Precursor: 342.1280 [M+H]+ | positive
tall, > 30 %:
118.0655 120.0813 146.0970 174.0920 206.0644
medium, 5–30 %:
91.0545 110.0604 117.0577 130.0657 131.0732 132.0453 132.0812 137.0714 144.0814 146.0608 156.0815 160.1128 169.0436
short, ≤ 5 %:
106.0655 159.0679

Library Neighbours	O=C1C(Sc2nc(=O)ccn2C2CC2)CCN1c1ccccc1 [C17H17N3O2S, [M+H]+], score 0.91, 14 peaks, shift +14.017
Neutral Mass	341.1198
Formula	C18H19N3O2S
Precursor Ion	C18H20N3O2S+
Fragments	206.0644 C11H12NOS+, 174.0920 C11H12NO+, 146.0970 C10H12N+, 120.0813 C8H10N+, 118.0655 C8H8N+
Smiles	Cc1ccc(N2CCC(Sc3nc(=O)ccn3C3CC3)C2=O)cc1
Instrument	Bruker timsTOF Pro 2
Collision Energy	40 eV
Ccs	183.9
